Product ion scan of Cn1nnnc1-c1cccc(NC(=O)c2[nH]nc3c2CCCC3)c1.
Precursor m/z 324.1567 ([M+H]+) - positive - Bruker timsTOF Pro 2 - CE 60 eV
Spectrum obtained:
Ion m/z	Abund	Annotation
159.056	18
149.071	100	C8H9N2O+
145.040	3	C8H5N2O+
144.032	2
133.076	9	C8H9N2+
121.077	2	C7H9N2+
121.040	10	C6H5N2O+
118.053	6	C7H6N2+
104.050	2	C7H6N+
94.066	8	C6H8N+
92.051	2	C6H6N+
91.055	5
90.034	4	C6H4N+
80.050	4
77.039	12	C6H5+
Collision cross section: 184.9
